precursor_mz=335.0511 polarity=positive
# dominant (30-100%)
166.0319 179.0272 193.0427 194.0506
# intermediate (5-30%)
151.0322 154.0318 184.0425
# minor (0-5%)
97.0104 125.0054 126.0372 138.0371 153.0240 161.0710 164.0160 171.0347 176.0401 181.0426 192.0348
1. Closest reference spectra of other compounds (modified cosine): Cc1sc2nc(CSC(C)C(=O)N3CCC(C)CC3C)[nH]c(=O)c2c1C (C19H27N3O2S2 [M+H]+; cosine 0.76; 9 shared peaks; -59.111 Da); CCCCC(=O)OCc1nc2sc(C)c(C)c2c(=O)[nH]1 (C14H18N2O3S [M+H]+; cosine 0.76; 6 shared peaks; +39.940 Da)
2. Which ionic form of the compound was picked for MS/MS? [M+H]+
3. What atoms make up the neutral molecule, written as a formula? C15H14N2O3S2
4. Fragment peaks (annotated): 194.0506 C9H10N2OS+, 193.0427 C9H9N2OS+, 179.0272 C8H7N2OS+
5. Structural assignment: Cc1sc2nc(CS(=O)(=O)c3ccccc3)[nH]c(=O)c2c1C
6. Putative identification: 5,6-dimethyl-2-[(phenylsulfonyl)methyl]thieno[2,3-d]pyrimidin-4(3H)-one
7. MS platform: Orbitrap ID-X
8. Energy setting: NCE 60
